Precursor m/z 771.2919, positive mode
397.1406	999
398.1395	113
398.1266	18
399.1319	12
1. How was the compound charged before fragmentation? [2M+Na]+
2. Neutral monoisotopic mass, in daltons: 374.1512
3. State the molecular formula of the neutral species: C16H26N2O6S
4. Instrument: Bruker timsTOF Pro 2
5. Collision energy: 20/40/60 eV combined
6. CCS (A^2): 257.9
